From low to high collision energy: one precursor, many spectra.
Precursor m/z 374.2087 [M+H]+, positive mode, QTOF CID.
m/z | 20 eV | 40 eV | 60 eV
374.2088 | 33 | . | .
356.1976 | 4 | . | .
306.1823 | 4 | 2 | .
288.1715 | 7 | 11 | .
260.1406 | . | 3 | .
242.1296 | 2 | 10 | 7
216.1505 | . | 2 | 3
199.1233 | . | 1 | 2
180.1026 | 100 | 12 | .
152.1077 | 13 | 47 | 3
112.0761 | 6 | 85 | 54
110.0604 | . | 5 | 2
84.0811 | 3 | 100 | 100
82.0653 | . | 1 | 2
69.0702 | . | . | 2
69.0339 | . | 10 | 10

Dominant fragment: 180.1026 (C10H14NO2+) at low energy, 84.0811 (C5H10N+) at high energy.
Q: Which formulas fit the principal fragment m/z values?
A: 288.1715 C16H22N3O2+; 180.1026 C10H14NO2+; 152.1077 C9H14NO+; 112.0761 C6H10NO+; 84.0811 C5H10N+
Q: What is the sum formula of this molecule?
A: C20H27N3O4
Q: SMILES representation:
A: CCOC(=O)Nc1cccc(NC(=O)C2CCCN(C(=O)C3CC3)C2)c1C
